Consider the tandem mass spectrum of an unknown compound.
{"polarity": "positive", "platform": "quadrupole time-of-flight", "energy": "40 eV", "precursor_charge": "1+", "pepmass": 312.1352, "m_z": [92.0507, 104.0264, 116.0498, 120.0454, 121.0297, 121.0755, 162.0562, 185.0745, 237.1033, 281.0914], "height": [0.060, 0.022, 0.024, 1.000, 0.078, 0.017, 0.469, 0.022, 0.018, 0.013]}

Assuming [M+H]+, what neutral mass results? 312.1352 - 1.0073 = 311.1279 Da.
For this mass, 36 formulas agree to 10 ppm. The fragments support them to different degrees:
C17H17N3O3 +3.0 ppm, 100%
C12H18ClN7O +5.7 ppm, 100%
C11H18N7O2P +6.3 ppm, 100%
C10H14FN9O2 +8.0 ppm, 100%
Rather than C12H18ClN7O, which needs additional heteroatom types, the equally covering C17H17N3O3 is selected (+3.0 ppm, RDBE 11).
So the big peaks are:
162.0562 C9H8NO2+, loss of C8H10N2O
120.0454 C7H6NO+, loss of C10H12N2O2
92.0507 C6H6N+, loss of C11H12N2O3
Substructures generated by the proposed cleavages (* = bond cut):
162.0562 *C(=O)c1ccc(NC(C)=O)cc1
Annotated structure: 4-(4-acetamidobenzamido)-N-methylbenzamide (C17H17N3O3), C(=O)(Nc1ccc(C(=O)NC)cc1)c1ccc(NC(C)=O)cc1
